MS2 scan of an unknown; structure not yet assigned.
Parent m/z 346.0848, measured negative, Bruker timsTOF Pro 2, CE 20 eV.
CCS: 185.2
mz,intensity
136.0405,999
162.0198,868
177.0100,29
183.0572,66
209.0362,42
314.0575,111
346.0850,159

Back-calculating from [M-H]-, 346.0848 + 1.0073 yields a neutral mass of 347.0921 Da.
Within 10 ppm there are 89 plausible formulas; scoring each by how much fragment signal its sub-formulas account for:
C17H18NO5P -0.5 ppm, 100%
C16H14FN3O5 +0.9 ppm, 100%
C18H18ClNO4 -1.0 ppm, 100%
Tied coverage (C16H14FN3O5 / C17H18NO5P). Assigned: C16H14FN3O5 | +0.9 ppm | RDBE 11
Here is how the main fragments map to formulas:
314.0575 C15H9FN3O4-, loss of methanol (CH4O)
209.0362 C9H6FN2O3-, loss of C7H7NO2
183.0572 C8H8FN2O2-, loss of C8H5NO3
162.0198 C8H4NO3-, loss of C8H9FN2O2
136.0405 C7H6NO2-, loss of C9H7FN2O3
Substructures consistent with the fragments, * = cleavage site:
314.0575 *C(=O)Nc1cc(NC(=O)Cc2ccc([N+](=O)[O-])cc2)ccc1F
209.0362 *C(=O)Nc1ccc(F)c(NC(=O)OC)c1
183.0572 *Nc1ccc(F)c(NC(=O)OC)c1
162.0198 *C(=O)Cc1ccc([N+](=O)[O-])cc1
We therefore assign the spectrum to COC(=O)Nc1cc(NC(=O)Cc2ccc([N+](=O)[O-])cc2)ccc1F, a compound of formula C16H14FN3O5.
